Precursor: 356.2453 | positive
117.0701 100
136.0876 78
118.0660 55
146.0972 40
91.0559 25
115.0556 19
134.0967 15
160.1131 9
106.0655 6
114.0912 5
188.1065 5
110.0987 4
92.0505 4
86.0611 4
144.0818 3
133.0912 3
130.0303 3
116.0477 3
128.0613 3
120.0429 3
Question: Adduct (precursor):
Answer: [M+H]+
Question: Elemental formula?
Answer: C20H29N5O
Question: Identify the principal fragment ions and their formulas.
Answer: 146.0972 C10H12N+, 136.0876 C7H10N3+, 118.0660 C8H8N+, 117.0701 C9H9+, 91.0559 C7H7+
Question: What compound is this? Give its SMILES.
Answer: Cc1nnc(CN(C)CC2OCCN(C)C2c2ccccc2)n1C1CC1
Question: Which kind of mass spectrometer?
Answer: Bruker timsTOF Pro 2
Question: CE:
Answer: 60 eV
Question: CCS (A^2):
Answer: 187.0
